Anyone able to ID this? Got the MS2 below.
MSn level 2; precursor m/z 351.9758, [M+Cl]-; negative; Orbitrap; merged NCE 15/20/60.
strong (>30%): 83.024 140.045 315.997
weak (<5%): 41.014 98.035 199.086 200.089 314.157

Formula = C11H12ClN3O2S2
Smiles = Clc1ccc(C2(C)SC(NC(C)=O)=NN2C(C)=O)s1
